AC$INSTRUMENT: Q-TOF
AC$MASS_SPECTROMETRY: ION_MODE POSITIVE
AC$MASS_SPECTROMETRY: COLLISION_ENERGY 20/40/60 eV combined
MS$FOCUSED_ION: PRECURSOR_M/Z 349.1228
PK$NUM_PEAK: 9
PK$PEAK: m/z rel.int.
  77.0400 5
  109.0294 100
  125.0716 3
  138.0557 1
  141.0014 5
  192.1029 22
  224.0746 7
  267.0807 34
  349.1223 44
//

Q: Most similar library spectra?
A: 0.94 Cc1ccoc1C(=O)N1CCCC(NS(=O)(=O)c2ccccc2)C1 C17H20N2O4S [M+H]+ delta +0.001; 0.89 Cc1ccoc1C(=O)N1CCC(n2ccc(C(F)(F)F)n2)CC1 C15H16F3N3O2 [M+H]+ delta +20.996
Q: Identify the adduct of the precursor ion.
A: [M+H]+
Q: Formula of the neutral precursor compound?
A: C17H20N2O4S
Q: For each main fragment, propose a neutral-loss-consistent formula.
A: 267.0807 C12H15N2O3S+, 192.1029 C11H14NO2+, 109.0294 C6H5O2+
Q: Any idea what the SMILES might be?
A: Cc1ccc(C(=O)N2CCCC(NS(=O)(=O)c3ccccc3)C2)o1
Q: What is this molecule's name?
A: N-[1-(5-methylfuran-2-carbonyl)piperidin-3-yl]benzenesulfonamide
